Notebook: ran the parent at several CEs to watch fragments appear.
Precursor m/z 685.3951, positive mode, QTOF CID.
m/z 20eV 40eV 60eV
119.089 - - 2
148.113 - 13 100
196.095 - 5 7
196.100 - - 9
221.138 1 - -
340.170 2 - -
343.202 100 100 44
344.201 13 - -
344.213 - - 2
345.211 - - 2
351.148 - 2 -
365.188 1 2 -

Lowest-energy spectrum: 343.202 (C20H27N2O3+) on top. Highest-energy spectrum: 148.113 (C10H14N+) on top.
Anyone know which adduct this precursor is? [2M+H]+
Fragment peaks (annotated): 343.202 C20H27N2O3+; 148.113 C10H14N+
Formula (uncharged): C20H26N2O3
Give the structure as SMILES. Cc1cc(C)c(N2CC(C(=O)N3CC4(CCOC4)C3)CC2=O)c(C)c1
Name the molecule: 4-{6-oxa-2-azaspiro[3.4]octane-2-carbonyl}-1-(2,4,6-trimethylphenyl)pyrrolidin-2-one
